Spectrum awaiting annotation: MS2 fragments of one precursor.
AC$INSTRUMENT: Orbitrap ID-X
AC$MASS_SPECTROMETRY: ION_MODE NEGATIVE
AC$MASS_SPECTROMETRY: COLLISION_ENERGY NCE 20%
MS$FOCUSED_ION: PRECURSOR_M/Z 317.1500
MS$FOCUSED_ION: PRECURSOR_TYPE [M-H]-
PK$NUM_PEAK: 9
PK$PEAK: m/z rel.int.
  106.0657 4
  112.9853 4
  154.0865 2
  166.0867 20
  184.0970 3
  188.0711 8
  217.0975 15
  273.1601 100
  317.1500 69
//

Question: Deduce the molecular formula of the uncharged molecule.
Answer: C17H22N2O4
Question: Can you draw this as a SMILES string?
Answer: Cc1ccc(NC(=O)C2CC(=O)N(CC(C)C)C2)cc1C(=O)O
